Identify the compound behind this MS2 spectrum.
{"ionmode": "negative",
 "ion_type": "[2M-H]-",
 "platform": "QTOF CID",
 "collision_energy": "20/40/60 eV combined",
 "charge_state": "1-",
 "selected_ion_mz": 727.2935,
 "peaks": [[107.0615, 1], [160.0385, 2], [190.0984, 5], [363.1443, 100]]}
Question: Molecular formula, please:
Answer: C18H19F3N4O
Question: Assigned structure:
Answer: O=C(NC1CCN(c2ccccc2C(F)(F)F)C1)c1n[nH]c2c1CCC2
